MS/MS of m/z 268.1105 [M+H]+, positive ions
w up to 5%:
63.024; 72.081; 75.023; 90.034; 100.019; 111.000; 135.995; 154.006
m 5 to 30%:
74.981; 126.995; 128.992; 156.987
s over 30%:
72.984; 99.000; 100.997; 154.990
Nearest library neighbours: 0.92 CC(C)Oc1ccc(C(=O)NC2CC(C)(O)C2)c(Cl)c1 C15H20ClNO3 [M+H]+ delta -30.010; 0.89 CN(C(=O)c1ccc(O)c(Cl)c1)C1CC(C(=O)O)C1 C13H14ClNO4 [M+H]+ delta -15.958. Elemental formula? C14H18ClNO2. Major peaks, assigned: 154.990 C7H4ClO2+, 126.995 C6H4ClO+, 99.000 C5H4Cl+. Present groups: amide, phenol, benzene ring, aryl chloride. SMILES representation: CCCN(CC1CC1)C(=O)c1ccc(Cl)cc1O. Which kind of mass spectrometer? Bruker timsTOF Pro 2. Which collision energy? 60 eV. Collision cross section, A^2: 159.6.
